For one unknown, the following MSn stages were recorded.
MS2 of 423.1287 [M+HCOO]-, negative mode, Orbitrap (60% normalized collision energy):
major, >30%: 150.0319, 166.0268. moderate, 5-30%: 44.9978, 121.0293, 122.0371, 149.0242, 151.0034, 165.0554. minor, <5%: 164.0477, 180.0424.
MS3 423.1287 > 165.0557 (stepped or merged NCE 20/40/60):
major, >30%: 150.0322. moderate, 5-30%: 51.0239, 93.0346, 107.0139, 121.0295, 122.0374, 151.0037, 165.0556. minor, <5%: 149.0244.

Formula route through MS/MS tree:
C20H23O10- -(C11H14O7)-> C9H9O3-
What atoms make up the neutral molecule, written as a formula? C19H22O8
What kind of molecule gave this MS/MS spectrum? Lignans, neolignans and related compounds
Connectivity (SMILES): COC(=O)c1ccc(OC(CO)C(O)c2ccc(O)c(OC)c2)c(OC)c1
